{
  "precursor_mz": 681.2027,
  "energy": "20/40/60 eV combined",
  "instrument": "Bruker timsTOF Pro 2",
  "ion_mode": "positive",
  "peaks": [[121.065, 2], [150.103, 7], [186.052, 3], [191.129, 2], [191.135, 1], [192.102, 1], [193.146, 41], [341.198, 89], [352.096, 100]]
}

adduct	[2M+Na]+
formula	C18H16FNO4
fragments	352.096 C18H16FNNaO4+, 186.052 C9H9NNaO2+
smiles	O=C(O)CC(NC(=O)c1ccc2c(c1)CCO2)c1ccc(F)cc1
name	3-[(2,3-dihydro-1-benzofuran-5-yl)formamido]-3-(4-fluorophenyl)propanoic acid
